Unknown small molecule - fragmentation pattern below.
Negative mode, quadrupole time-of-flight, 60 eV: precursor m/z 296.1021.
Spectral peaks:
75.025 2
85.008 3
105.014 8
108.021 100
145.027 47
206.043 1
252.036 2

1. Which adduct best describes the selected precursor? [M-H]-
2. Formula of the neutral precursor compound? C14H14F3N3O
3. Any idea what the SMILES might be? CC(C)n1nccc1NC(=O)c1cccc(C(F)(F)F)c1
